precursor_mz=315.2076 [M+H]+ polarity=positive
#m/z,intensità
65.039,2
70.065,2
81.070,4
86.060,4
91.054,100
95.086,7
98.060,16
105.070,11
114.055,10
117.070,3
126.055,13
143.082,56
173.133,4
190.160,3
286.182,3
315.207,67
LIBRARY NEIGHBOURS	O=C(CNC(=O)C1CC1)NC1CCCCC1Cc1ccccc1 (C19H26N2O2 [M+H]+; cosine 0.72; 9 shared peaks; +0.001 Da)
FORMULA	C19H26N2O2
PRECURSOR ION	C19H27N2O2+
DIAGNOSTIC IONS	91.054 = benzyl/tropylium
SMILES	c1ccccc1CC1CCCCC1NC(=O)C1CCC(=O)NC1
NAME	N-(2-benzylcyclohexyl)-6-oxopiperidine-3-carboxamide
INSTRUMENT	Bruker timsTOF Pro 2
COLLISION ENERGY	stepped 20/40/60 eV
CCS	177.3
